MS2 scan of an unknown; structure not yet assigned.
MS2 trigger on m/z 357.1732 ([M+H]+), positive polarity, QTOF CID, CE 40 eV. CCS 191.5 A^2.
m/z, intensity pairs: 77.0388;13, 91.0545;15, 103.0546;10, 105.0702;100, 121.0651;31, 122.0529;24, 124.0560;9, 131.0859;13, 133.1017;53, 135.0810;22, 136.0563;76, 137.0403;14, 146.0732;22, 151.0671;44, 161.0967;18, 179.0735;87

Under [M+H]+, neutral M equals 357.1732 - 1.0073 = 356.1659 Da.
The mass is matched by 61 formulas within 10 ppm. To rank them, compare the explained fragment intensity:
C16H22F2N4O3 -0.2 ppm, 100%
C19H21FN4O2 +3.0 ppm, 100%
C16H25FN4O2S -6.5 ppm, 100%
C14H22ClFN8 +5.4 ppm, 94%
C17H26FN2O3P -1.6 ppm, 84%
Tied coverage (C19H21FN4O2 / C16H22F2N4O3). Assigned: C19H21FN4O2 | +3.0 ppm | RDBE 11
Main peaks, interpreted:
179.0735 C8H8FN4+, loss of C11H14O2
133.1017 C10H13+, loss of C9H9FN4O2
121.0651 C8H9O+, loss of C11H13FN4O
105.0702 C8H9+, loss of C11H13FN4O2
91.0545 C7H7+, loss of C12H15FN4O2
Substructure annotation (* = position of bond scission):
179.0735 *n1nnc(-c2ccc(F)c(C)c2)n1
121.0651 *Oc1c(C)cccc1C
105.0702 *c1c(C)cccc1C
Structure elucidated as Cc1cc(-c2nnn(CC(O)COc3c(C)cccc3C)n2)ccc1F; its formula is C19H21FN4O2.
